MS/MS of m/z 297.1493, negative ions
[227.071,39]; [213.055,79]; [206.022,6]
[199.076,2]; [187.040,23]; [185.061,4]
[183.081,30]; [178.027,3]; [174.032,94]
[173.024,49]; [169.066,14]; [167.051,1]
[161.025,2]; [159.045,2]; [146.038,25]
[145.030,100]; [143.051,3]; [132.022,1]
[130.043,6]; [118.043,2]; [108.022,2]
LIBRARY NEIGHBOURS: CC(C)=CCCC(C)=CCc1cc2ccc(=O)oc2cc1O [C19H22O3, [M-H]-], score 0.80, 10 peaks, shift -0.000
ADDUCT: [M-H]-
FORMULA: C19H22O3
NP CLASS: Shikimates and Phenylpropanoids > Coumarins > Simple coumarins
GROUPS: phenol, benzene ring, prenyl
NAME: 8-geranylumbelliferone
SMILES: C(C)(=CCc1c(O)ccc2ccc(=O)oc12)CCC=C(C)C
MAIN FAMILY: Rutaceae
INSTRUMENT: Orbitrap ID-X
COLLISION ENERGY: NCE 60
